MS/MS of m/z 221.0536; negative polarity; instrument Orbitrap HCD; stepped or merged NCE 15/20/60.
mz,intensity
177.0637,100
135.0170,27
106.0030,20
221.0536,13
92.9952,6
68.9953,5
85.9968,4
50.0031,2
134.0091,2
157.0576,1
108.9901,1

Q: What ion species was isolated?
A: [M-H]-
Q: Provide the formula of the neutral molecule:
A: C8H9F3N2O2
Q: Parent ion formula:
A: C8H8F3N2O2-
Q: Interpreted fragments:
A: 177.0637 C7H8F3N2-, 135.0170 C4H2F3N2-, 68.9953 CF3-
Q: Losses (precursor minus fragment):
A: CO2 (carbon dioxide) to 177.0637
Q: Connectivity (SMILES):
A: CC(C)n1ncc(C(=O)O)c1C(F)(F)F
